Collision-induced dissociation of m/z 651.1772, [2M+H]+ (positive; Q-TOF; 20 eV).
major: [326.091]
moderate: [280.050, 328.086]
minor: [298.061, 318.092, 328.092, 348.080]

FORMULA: C12H15N5O4S
FRAGMENTS: 280.050 C10H10N5O3S+
GROUPS: ester, sulfonamide, benzene ring
SMILES: CCOC(=O)c1cc(S(=O)(=O)Nc2nnn(C)n2)ccc1C
